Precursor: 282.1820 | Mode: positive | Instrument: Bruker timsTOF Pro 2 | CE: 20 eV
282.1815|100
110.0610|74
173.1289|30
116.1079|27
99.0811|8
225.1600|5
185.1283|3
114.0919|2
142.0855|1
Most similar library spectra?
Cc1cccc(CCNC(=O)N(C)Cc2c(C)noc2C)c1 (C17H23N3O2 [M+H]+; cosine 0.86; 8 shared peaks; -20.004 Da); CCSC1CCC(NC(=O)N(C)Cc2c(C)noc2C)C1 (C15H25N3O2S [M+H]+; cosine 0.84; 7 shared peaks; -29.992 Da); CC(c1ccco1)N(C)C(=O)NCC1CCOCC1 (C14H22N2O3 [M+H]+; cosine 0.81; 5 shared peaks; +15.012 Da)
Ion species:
[M+H]+
Candidate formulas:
C11H24FN3O4 (-1.3 ppm), C14H23N3O3 (+2.8 ppm), C13H28ClNO3 (-3.7 ppm); 11 CHNOPSFCl formulas within 10 ppm
Which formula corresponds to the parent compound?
C14H23N3O3
How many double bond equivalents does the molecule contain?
5
Tentative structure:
C1(C(C)NC(=O)N(C)Cc2c(C)noc2C)CCCO1
